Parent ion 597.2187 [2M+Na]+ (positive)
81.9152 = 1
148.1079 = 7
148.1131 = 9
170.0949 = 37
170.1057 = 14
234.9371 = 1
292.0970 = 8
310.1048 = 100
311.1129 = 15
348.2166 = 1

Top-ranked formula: C16H17NO4
Formula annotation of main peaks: 310.1048 C16H17NNaO4+, 170.0949 C10H13NNa+, 148.1131 C10H14N+
Key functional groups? carboxylic acid, amide, benzene ring, furan
Assigned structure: CCN(C(=O)c1ccoc1)C(Cc1ccccc1)C(=O)O
Which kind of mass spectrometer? Bruker timsTOF Pro 2
Energy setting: 40 eV
CCS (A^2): 230.7
